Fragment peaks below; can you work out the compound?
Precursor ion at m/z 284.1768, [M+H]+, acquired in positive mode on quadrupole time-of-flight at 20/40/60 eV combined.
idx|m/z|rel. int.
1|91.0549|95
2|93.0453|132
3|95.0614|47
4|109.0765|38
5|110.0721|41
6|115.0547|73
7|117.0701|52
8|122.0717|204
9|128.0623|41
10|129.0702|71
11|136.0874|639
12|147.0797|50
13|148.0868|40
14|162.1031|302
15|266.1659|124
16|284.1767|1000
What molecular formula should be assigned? C17H21N3O. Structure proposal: Cc1cnc(N2CCC(c3ccccc3)C(CO)C2)nc1.
